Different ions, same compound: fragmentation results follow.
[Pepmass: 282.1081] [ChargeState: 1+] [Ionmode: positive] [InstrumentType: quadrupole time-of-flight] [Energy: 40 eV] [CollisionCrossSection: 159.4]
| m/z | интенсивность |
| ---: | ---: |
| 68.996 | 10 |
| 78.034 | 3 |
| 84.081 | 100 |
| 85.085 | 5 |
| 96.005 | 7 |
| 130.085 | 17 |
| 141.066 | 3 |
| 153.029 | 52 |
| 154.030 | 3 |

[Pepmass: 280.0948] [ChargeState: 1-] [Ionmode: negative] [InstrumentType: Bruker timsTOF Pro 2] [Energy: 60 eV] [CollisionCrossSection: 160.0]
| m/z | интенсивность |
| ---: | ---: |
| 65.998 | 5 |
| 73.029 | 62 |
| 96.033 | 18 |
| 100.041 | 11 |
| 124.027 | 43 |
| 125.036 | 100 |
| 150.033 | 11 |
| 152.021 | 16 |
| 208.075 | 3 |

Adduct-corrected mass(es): 281.1008 from 282.1081 as [M+H]+; 281.1021 from 280.0948 as [M-H]-.
Elemental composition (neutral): C12H15N3O5. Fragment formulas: from the [M+H]+ precursor, 153.029 C6H5N2O3+, 130.085 C6H12NO2+, 84.081 C5H10N+, 68.996 C3HO2+. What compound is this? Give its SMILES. O=C(c1c[nH]c(=O)n(C)c1=O)N(C1CC1)C(C)C(=O)O.
